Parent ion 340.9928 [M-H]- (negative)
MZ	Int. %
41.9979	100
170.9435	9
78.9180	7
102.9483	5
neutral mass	342.0004
formula	C16H11BrN2O2
diagnostic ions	41.9979 = cyanate
smiles	NC(=O)c1cc(Oc2ccc(Br)cc2)nc2ccccc12
name	2-(4-bromophenoxy)quinoline-4-carboxamide
instrument	Orbitrap ID-X
collision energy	NCE 60
